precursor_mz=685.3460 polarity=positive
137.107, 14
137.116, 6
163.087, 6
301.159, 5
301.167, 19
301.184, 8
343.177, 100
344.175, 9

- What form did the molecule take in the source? [2M+H]+
- What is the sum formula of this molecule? C18H22N4O3
- Propose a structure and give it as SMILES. COc1cc(NC(=O)c2cnc3n2CCCCC3)ccc1NC(C)=O
- Which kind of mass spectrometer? Bruker timsTOF Pro 2
- Energy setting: 60 eV
- CCS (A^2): 264.0
